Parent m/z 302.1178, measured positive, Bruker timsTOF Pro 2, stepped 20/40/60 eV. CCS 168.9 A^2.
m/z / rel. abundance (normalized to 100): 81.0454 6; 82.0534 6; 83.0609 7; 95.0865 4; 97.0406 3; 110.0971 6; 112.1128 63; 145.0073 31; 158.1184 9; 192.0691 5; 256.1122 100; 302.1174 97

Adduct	[M+H]+
Precursor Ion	C12H20N3O4S+
Fragments	256.1122 C11H18N3O2S+; 145.0073 C4H5N2O2S+; 112.1128 C7H14N+
Neutral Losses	CH2O2 (formic acid (or H2O + CO)) to 256.1122
Formula	C12H19N3O4S
Rdbe	5
Smiles	Cc1[nH]ncc1S(=O)(=O)N1CCCCCCC1C(=O)O
